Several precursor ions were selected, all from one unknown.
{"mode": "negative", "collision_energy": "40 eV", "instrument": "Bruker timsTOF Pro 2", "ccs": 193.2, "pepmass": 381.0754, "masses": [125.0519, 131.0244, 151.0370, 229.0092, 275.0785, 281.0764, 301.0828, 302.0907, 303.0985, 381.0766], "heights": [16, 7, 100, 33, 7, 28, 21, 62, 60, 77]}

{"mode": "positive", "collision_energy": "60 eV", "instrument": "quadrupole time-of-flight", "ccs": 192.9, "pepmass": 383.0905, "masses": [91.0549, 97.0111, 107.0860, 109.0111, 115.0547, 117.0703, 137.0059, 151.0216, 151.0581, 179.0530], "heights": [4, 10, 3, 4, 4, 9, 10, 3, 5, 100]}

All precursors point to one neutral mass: 382.0827 from 381.0754 as [M-H]-; 382.0832 from 383.0905 as [M+H]+.
formula: C17H19FN2O3S2
fragments: from the [M-H]- precursor, 303.0985 C16H16FN2OS-, 275.0785 C15H14FNOS-, 229.0092 C8H6FN2O3S-, 131.0244 C7H3N2O-, 125.0519 C6H6FN2-
smiles: CC1CCc2sc(C(=O)Nc3ccc(F)c(NS(C)(=O)=O)c3)cc2C1
